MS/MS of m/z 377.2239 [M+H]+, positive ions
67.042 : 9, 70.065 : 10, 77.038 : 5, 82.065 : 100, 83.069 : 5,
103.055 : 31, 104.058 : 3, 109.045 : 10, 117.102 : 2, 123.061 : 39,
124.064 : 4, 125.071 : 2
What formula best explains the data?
C21H29FN2O3
Substructure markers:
109.045 = fluorobenzyl, 77.038 = phenyl, 70.065 = pyrrolinium (proline/pyrrolidine immonium)
Give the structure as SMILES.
CC(CC(=O)N1CCC(O)(CNC(=O)CC2(C)CC2)C1)c1cccc(F)c1
MS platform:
Bruker timsTOF Pro 2
Collision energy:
60 eV
Collision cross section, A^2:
185.3
